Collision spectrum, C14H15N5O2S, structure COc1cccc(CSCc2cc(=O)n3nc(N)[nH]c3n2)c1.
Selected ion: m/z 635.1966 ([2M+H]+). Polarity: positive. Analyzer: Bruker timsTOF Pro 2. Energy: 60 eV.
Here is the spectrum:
**big peaks (above 30% of base peak)** 121.0652
**mid-size peaks (5-30%)** 91.0545 100.0618 318.1022
**small peaks (below 5%)** 159.0809
Ion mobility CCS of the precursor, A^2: 236.4
